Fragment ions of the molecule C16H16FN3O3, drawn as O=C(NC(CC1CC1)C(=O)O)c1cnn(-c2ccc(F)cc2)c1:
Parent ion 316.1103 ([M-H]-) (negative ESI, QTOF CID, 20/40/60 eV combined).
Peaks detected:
+++ (> 30 %): 161.052 316.110. ++ (5–30 %): 110.041 134.041 245.110 272.120. + (≤ 5 %): 114.035 154.051 298.100.
CCS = 182.2
